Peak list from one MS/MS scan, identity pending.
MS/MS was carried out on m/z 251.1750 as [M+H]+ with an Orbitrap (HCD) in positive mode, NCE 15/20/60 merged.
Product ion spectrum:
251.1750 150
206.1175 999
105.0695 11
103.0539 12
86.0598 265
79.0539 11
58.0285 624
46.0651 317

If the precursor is [M+H]+, then M = 251.1750 - 1.0073 = 250.1677 Da.
Mass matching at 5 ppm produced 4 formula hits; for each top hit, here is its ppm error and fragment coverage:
C14H22N2O2 -1.6 ppm, 100%
C9H23ClN6 +1.8 ppm, 59%
C7H22N8S -4.4 ppm, 59%
Flag: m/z 58.0285 has no C9H23ClN6-derived formula; C14H22N2O2 gives C2H4NO+.
Top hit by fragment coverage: C14H22N2O2 [-1.6 ppm, RDBE 5]
Major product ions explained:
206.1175 C12H16NO2+, loss of dimethylamine or ethylamine (C2H7N)
86.0598 C4H8NO+, loss of C10H15NO
58.0285 C2H4NO+, loss of C12H19NO
46.0651 C2H8N+, loss of C12H15NO2
Candidate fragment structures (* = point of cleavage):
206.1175 *C(C)c1cccc(OC(=O)N(C)CC)c1
86.0598 *C(=O)N(C)CC
58.0285 *C(=O)N(*)C
Confirmed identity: rivastigmine, C14H22N2O2, CCN(C)C(=O)Oc1cccc(C(C)N(C)C)c1
